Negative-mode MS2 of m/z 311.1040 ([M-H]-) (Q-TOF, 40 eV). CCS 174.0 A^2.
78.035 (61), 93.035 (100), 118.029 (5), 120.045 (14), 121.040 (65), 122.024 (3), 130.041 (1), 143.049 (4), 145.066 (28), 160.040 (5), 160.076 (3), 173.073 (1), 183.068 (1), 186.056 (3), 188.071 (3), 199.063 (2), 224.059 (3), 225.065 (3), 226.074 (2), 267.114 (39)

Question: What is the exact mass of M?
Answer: 312.1110
Question: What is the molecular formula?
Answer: C17H16N2O4
Question: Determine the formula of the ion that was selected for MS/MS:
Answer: C17H15N2O4-
Question: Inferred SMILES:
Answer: O=C(NC1CCCOc2ccccc21)c1ccc(C(=O)O)nc1
